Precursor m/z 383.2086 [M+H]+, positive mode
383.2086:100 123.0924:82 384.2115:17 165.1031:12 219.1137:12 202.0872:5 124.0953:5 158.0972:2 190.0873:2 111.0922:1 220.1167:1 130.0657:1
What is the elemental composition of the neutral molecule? C21H26N4O3. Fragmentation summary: 219.1137 C12H15N2O2+, 202.0872 C12H12NO2+, 165.1031 C9H13N2O+, 123.0924 C7H11N2+. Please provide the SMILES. O=C(CCc1c(C)nn(C)c1C)N1CCc2c(cccc2N2CCOC2=O)C1. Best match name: 3-{2-[3-(1,3,5-trimethyl-1H-pyrazol-4-yl)propanoyl]-1,2,3,4-tetrahydroisoquinolin-5-yl}-1,3-oxazolidin-2-one. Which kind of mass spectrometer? Bruker timsTOF Pro 2. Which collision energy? 20/40/60 eV combined. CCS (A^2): 178.7.
